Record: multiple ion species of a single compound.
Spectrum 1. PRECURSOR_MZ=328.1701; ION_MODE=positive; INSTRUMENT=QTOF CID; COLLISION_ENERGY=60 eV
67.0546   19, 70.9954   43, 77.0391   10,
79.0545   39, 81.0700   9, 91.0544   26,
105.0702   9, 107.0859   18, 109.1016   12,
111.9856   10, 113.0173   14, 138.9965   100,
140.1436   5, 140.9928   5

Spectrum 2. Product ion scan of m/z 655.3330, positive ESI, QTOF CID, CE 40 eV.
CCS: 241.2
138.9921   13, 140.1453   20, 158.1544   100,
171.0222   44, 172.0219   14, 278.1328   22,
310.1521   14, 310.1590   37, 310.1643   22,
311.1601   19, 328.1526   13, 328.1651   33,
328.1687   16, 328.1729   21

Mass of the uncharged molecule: 327.1628 from 328.1701 as [M+H]+; 327.1629 from 655.3330 as [2M+H]+.
Formula	C15H25N3O3S
Fragments	from the [M+H]+ precursor, 138.9965 C5H3N2OS+; 113.0173 C4H5N2S+; 107.0859 C8H11+; 79.0545 C6H7+; 67.0546 C5H7+
Smiles	COCc1csc(NC(=O)N(C)CC2(O)CCCCCC2)n1
